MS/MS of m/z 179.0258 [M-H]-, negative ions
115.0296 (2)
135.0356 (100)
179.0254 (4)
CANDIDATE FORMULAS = C8H5FN2O2 (-2.4 ppm), C11H4N2O (+4.0 ppm)
FORMULA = C8H5FN2O2
PRECURSOR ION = C8H4FN2O2-
GROUPS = carboxylic acid, benzene ring, imidazole, aryl fluoride
SMILES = O=C(O)c1cc(F)cc2[nH]cnc12
INSTRUMENT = Orbitrap ID-X
COLLISION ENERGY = 30% (normalized)
